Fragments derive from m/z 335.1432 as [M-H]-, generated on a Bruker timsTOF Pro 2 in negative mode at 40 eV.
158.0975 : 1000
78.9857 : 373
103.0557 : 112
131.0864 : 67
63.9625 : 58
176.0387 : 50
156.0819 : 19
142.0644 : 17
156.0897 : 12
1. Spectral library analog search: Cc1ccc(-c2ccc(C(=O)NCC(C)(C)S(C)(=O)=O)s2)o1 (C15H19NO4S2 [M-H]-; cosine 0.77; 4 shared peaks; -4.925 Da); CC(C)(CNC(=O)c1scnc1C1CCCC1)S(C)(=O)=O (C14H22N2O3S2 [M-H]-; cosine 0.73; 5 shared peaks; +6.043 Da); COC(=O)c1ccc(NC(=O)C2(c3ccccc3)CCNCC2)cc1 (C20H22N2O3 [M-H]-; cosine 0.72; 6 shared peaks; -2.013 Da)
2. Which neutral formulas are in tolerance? C17H24N2O3S (-0.9 ppm), C14H22F2N2O5 (+2.4 ppm), C10H24N8OS2 (-2.9 ppm); 52 CHNOPSFCl formulas within 10 ppm
3. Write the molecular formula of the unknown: C17H24N2O3S
4. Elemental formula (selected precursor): C17H23N2O3S-
5. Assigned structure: CC(CCS(C)(=O)=O)NC(=O)N1CCC=C(c2ccccc2)C1
